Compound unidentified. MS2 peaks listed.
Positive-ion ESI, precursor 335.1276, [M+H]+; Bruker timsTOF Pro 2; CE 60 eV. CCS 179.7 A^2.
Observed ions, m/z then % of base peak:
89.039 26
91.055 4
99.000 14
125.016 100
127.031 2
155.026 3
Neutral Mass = 334.1197
Precursor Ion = C16H20ClN4O2+
Formula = C16H19ClN4O2
Rdbe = 9
Groups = amide; methoxy; tertiary amine; benzene ring; piperazine; pyrazole; aryl chloride
Smiles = COc1ccc(Cl)cc1CN1CCN(C(=O)c2cc[nH]n2)CC1
Name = 1-[(5-chloro-2-methoxyphenyl)methyl]-4-(1H-pyrazole-3-carbonyl)piperazine
